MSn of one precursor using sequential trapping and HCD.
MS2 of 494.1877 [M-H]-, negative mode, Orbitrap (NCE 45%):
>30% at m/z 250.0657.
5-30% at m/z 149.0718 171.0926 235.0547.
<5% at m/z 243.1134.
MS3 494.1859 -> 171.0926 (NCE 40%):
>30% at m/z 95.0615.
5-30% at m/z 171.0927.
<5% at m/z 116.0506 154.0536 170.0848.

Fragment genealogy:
C25H28N5O4S- -(C14H17N3O4S)-> C11H11N2-
Predicted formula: C25H29N5O4S
Give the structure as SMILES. CC(=O)Nc1ccc(NC(=O)C2CCN(S(=O)(=O)c3c(C)nn(-c4ccccc4)c3C)CC2)cc1
Which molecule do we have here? 1-[(3,5-DIMETHYL-1-PHENYL-1H-PYRAZOL-4-YL)SULFONYL]-N-(4-ACETAMIDOPHENYL)PIPERIDINE-4-CARBOXAMIDE
